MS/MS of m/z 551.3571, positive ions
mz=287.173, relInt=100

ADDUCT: [2M+Na]+
FORMULA: C15H24N2O2
FRAGMENTS: 287.173 C15H24N2NaO2+
INSTRUMENT: Bruker timsTOF Pro 2
COLLISION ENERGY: 40 eV
CCS: 236.1
